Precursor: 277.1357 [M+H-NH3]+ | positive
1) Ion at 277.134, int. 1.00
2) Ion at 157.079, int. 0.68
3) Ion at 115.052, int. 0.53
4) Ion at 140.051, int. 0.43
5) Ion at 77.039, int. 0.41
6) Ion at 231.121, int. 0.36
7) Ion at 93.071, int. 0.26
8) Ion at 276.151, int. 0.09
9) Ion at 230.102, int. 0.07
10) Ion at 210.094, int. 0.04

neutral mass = 293.1540
formula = C15H20FN3O2
groups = amide; methoxy; primary amine; pyridine; aryl fluoride
smiles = COc1ccnc(CNC(=O)C2CC3CC(N)C3C2)c1F
instrument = Bruker timsTOF Pro 2
collision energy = 20/40/60 eV combined
ccs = 163.9
